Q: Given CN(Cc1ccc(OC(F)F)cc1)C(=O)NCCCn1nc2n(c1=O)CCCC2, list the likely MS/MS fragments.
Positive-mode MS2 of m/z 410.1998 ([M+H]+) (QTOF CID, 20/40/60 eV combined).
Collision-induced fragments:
82.066 2
107.050 27
152.083 48
157.047 51
180.114 39
188.089 41
223.120 100
410.202 12
Collision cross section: 196.9
